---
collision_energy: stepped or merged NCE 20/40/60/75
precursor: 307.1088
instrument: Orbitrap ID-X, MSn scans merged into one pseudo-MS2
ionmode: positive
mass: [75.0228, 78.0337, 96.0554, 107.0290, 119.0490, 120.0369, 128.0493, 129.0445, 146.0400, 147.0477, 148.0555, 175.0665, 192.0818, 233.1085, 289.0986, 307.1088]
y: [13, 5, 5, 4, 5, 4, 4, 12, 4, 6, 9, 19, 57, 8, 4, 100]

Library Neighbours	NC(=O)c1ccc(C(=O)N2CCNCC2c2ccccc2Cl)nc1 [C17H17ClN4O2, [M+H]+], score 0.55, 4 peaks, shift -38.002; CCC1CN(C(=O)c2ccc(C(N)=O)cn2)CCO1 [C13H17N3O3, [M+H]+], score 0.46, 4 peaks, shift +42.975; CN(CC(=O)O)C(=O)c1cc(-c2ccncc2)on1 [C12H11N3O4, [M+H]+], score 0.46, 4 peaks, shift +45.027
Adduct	[M+H]+
Formula	C15H15FN2O4
Precursor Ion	C15H16FN2O4+
Neutral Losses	H2O (water) to 289.0986
Smiles	Cn1cc(C(=O)O)c(=O)c2cc(F)c(N3CCOCC3)cc21
